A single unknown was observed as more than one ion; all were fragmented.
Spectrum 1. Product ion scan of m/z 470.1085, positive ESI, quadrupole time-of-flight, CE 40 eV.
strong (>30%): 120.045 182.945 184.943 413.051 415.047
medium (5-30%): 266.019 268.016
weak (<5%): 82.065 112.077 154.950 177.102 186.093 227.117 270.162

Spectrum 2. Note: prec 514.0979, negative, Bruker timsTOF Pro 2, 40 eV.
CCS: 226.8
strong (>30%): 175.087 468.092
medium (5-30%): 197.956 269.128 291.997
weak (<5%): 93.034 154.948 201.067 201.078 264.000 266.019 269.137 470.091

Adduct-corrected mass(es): 469.1012 from 470.1085 as [M+H]+, 469.0997 from 514.0979 as [M+HCOO]-.
Elemental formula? C23H24BrN3O3
Main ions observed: from the [M+HCOO]- precursor, 468.092 C23H23BrN3O3-; 291.997 C13H11BrNO2-; 269.128 C16H17N2O2-; 197.956 C7H5BrNO-; 175.087 C10H11N2O-
Annotated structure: C1CN(C(=O)c2ccc(Br)cc2)CCC1C(=O)Nc1cccc(C(=O)NC2CC2)c1
